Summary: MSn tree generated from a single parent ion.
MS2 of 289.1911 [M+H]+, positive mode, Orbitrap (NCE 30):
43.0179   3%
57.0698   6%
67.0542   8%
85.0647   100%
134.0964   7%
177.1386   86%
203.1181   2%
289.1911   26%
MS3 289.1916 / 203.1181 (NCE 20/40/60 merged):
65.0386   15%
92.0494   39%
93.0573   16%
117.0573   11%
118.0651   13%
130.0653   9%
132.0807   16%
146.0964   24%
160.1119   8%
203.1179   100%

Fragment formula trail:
C17H25N2O2+, minus C5H10O gives C12H15N2O+
FORMULA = C17H24N2O2
SMILES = O=C(C1CCCCO1)N1CCC(Cc2cccnc2)CC1
